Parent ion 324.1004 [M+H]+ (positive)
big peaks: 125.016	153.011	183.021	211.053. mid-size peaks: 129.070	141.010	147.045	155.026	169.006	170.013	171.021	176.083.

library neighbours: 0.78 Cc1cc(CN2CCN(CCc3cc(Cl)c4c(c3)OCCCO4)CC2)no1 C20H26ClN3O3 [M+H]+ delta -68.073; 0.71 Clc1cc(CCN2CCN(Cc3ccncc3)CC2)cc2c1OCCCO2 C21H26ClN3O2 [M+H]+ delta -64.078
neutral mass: 323.0924
candidate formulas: C16H18ClNO4 (+2.1 ppm), C14H20ClF2NOS (+2.8 ppm), C11H18ClF4NO3 (+6.2 ppm); 62 CHNOPSFCl formulas within 10 ppm
formula: C16H18ClNO4
fragments: 211.053 C11H12ClO2+, 183.021 C9H8ClO2+, 125.016 C7H6Cl+
groups: imide, benzene ring, aryl chloride
smiles: CC1CC(=O)N(CCc2cc(Cl)c3c(c2)OCCCO3)C1=O
instrument: Bruker timsTOF Pro 2
collision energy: 40 eV
ccs: 168.8
